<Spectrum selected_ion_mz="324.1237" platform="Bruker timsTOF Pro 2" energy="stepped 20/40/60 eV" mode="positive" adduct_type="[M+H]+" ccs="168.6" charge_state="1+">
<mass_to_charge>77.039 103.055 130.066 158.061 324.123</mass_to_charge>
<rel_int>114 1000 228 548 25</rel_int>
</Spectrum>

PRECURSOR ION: C19H18NO4+
FRAGMENTS: 158.061 C10H8NO+, 130.066 C9H8N+, 103.055 C8H7+
FORMULA: C19H17NO4
GROUPS: carboxylic acid, benzene ring
NAME: 3-{4-[(2-phenyl-1,3-oxazol-4-yl)methoxy]phenyl}propanoic acid
SMILES: O=C(O)CCc1ccc(OCc2coc(-c3ccccc3)n2)cc1
